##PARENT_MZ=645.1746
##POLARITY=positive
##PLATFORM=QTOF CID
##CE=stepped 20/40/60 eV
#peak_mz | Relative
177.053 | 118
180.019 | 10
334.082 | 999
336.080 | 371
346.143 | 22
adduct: [2M+Na]+
formula: C15H18ClNO4
smiles: COc1ccc(Cl)cc1NC(=O)CC1(C(=O)O)CCCC1
